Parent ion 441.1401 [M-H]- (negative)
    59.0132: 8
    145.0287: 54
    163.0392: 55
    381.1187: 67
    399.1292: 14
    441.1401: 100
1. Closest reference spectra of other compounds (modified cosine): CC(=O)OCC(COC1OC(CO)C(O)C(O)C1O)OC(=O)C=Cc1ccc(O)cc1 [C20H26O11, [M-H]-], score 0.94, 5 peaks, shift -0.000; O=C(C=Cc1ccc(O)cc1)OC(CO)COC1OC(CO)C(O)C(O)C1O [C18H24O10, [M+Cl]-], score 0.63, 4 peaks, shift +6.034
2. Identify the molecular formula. C20H26O11
3. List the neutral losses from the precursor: C2H2O (ketene) to 399.1292, C2H4O2 (acetic acid) to 381.1187
4. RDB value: 8
5. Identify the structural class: Glycerolipids
6. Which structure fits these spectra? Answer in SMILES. CC(=O)OCC(COC(=O)C=Cc1ccc(O)cc1)OC1OC(CO)C(O)C(O)C1O
7. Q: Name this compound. Regaloside B
8. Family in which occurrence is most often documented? Liliaceae
9. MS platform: Orbitrap ID-X
10. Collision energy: NCE 20
